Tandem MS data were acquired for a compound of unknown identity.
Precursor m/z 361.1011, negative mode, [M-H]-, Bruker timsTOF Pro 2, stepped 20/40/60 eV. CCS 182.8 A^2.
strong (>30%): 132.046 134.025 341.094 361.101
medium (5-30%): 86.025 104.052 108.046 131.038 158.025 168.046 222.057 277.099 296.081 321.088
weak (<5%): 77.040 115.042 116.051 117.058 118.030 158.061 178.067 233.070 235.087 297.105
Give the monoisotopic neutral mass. 362.1078. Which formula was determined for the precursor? C18H15F2N2O4-. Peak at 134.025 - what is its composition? C7H4NO2-. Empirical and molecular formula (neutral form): C18H16F2N2O4. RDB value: 11. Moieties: amide; carbamate; benzene ring. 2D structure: O=C(Nc1ccccc1OCC(F)F)c1cccc(N2CCOC2=O)c1.
